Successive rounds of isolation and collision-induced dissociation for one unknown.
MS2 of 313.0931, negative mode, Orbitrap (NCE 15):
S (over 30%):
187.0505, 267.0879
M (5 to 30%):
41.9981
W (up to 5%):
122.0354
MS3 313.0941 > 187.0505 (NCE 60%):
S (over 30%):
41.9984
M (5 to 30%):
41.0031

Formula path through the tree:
C15H13N4O4- -(C5H6N2O2)-> C10H7N2O2-
Adduct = [M+HCOO]-
Formula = C14H12N4O2
Smiles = O=C(NCc1cnc[nH]1)c1cc(-c2ccccc2)no1
